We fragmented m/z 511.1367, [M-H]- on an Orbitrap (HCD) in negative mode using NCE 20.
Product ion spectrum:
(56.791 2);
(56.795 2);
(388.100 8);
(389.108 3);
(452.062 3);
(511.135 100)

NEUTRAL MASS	512.1442
CANDIDATE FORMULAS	C24H22F2N6O3S (-0.5 ppm), C14H27ClF2N6O10 (-1.1 ppm), C21H21ClF4N8O (-4.5 ppm); 246 CHNOPSFCl formulas within 5 ppm
FORMULA	C24H22F2N6O3S
PRECURSOR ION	C24H21F2N6O3S-
RDBE	16
SMILES	CCN(C)S(=O)(=O)Nc1ccc(F)c(C(=O)c2c[nH]c3ncc(-c4cnc(C5CC5)nc4)cc23)c1F
